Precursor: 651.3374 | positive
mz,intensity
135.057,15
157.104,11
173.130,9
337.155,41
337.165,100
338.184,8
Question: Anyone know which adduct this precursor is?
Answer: [2M+Na]+
Question: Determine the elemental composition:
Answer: C17H22N4O2
Question: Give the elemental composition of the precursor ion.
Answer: C34H44N8NaO4+
Question: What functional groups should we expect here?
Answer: amide; methoxy; tertiary amine; benzene ring; pyrrolidine; imidazole
Question: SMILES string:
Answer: COCC1(C(N)=O)CCCN1Cc1nccn1-c1ccccc1
Question: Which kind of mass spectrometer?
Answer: Bruker timsTOF Pro 2
Question: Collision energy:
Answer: 60 eV
Question: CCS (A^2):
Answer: 255.4
